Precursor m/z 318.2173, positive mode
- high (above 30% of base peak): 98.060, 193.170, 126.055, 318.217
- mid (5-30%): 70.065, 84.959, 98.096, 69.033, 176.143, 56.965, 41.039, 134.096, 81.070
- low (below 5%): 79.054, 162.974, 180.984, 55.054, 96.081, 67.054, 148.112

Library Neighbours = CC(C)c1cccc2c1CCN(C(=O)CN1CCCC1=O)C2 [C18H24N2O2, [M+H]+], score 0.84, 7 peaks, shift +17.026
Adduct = [M+H]+
Formula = C18H27N3O2
Diagnostic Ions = 70.065 = pyrrolinium (proline/pyrrolidine immonium)
Smiles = C1CCC(=O)N1CC(=O)N1N=C2CCCCC2C12CCCCC2
Instrument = Orbitrap ID-X, MSn scans merged into one pseudo-MS2
Collision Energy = stepped or merged NCE 20/30/40/60
